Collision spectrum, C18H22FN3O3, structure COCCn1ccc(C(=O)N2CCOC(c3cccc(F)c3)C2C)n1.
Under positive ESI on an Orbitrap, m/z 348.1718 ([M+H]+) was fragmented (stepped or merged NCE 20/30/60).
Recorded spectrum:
strong (>30%): 59.0489 131.0601 171.0763 187.0502
medium (5-30%): 95.0236 113.0343 152.0816 153.0657 159.0551 178.1026 196.1079 197.0920 348.1706
weak (<5%): 84.0805
